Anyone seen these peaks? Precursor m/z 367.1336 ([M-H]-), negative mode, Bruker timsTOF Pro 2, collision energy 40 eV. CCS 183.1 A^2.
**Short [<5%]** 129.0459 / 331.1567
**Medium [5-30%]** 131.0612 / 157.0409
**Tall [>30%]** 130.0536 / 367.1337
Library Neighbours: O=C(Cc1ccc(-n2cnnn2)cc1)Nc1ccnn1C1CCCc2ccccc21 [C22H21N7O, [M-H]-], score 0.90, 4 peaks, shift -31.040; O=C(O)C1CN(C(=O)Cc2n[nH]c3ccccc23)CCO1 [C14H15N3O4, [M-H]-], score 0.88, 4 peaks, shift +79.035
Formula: C20H21ClN4O
Precursor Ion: C20H20ClN4O-
Rdbe: 12
Smiles: O=C(Cc1ccc2cn[nH]c2c1)N1CCCN(c2ccccc2Cl)CC1
